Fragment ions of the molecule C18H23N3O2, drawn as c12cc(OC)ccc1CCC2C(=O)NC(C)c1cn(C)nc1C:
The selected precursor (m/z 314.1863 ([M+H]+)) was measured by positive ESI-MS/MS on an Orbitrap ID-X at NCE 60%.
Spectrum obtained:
m/z          Relative
-------------------------
42.0337      5
55.0540      3
67.0413      6
82.0648      10
91.0539      3
97.0757      3
123.0913     100
147.0801     8
